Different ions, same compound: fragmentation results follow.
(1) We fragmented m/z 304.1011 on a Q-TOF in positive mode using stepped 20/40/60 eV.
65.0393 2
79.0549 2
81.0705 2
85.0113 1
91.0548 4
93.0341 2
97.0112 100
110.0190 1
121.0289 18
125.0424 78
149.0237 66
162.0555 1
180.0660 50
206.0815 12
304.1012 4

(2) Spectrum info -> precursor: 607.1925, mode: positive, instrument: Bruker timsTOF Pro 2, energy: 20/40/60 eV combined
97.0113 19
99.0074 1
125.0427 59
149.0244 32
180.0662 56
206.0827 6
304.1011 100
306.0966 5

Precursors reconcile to 303.0938 from 304.1011 as [M+H]+, 303.0926 from 607.1925 as [2M+H]+.
Formula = C16H17NO3S
Fragments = from the [2M+H]+ precursor, 304.1011 C16H18NO3S+; 180.0662 C9H10NO3+; 149.0244 C8H5O3+; 125.0427 C7H9S+; 97.0113 C5H5S+
Smiles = CC(Cc1ccsc1)N(C)C(=O)c1cccc(C(=O)O)c1
